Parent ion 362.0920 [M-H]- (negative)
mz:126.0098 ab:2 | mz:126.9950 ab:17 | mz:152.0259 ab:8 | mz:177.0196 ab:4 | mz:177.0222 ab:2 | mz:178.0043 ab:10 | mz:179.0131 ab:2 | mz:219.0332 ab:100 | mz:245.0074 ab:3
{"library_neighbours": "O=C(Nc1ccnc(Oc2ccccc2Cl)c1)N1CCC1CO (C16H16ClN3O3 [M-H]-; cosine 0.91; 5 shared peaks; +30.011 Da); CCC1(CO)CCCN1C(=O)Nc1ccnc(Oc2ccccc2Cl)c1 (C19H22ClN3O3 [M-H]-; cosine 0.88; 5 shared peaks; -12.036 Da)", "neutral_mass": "363.0986", "formula": "C17H18ClN3O4", "fragments": "219.0332 C11H8ClN2O-, 126.9950 C6H4ClO-", "smiles": "O=C(Nc1ccnc(Oc2ccccc2Cl)c1)N1CC(O)CC1CO", "instrument": "Bruker timsTOF Pro 2", "collision_energy": "40 eV", "ccs": "190.7"}
